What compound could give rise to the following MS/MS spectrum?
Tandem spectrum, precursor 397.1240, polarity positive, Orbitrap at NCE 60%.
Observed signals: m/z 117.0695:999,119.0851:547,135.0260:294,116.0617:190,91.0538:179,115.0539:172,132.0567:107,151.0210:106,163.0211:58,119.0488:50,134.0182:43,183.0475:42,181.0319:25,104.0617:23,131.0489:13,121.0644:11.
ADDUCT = [M+NH4]+
FORMULA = C18H21NO4S2
GROUPS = sulfone, sulfonamide, benzene ring
SMILES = Cc1ccc(CCS(=O)(=O)NC2CS(=O)(=O)Cc3ccccc32)cc1
